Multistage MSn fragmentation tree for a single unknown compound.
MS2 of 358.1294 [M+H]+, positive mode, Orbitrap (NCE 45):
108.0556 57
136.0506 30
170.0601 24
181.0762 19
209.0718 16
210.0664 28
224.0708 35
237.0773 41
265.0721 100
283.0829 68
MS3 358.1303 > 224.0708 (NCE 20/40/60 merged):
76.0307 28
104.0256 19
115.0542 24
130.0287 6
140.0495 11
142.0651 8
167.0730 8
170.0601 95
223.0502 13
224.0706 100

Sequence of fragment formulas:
C20H16N5O2+ -(C6H6N4)-> C14H10NO2+
Formula: C20H15N5O2
Smiles: O=C(Nc1ccccc1)c1cccc(C(=O)Nc2ccc3nncn3c2)c1
